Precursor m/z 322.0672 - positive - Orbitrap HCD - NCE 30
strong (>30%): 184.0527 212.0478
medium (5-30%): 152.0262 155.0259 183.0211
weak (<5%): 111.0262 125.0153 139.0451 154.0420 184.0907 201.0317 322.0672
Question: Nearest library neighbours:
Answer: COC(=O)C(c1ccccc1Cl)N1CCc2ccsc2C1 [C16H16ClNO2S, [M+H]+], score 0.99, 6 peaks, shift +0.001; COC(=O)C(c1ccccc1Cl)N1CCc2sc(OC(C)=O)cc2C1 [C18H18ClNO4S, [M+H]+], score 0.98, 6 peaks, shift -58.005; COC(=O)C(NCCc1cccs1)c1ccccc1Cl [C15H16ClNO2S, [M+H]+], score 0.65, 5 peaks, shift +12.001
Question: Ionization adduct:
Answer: [M+H]+
Question: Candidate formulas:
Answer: C13H17ClFNO3S (-0.8 ppm), C16H16ClNO2S (+2.8 ppm), C12H6F3N7O (+4.1 ppm); 38 CHNOPSFCl formulas within 5 ppm
Question: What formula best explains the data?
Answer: C16H16ClNO2S
Question: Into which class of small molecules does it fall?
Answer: Carboxylic acids and derivatives / Amino acids, peptides, and analogues
Question: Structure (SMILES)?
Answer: COC(=O)C(c1ccccc1Cl)N1CCc2sccc2C1
Question: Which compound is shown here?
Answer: clopidogrel
